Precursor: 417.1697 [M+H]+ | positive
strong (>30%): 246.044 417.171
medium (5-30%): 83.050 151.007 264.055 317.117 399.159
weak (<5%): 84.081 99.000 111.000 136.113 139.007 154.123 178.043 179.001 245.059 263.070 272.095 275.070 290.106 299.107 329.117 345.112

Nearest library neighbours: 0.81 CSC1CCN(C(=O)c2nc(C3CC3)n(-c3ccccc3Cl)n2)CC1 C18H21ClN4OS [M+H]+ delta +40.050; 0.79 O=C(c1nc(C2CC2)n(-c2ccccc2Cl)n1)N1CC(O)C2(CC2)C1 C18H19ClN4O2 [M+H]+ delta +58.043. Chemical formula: C21H25ClN4O3. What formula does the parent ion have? C21H26ClN4O3+. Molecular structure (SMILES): O1C(C)(C)CN(C(=O)c2nc(C3CC3)n(-c3ccccc3Cl)n2)CC12CCOC2. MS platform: Bruker timsTOF Pro 2. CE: stepped 20/40/60 eV. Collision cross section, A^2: 198.8.
